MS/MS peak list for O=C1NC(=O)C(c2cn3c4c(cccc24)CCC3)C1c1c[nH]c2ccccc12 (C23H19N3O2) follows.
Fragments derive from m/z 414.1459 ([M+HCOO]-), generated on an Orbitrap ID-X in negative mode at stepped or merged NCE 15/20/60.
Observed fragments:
peak 41.9981 / 0.15 CNO-
peak 44.9977 / 0.03
peak 116.0501 / 0.06 C8H6N-
peak 155.0369 / 0.03 C10H5NO-
peak 297.1384 / 0.06 C21H17N2-
peak 368.1386 / 1.00 C23H18N3O2-
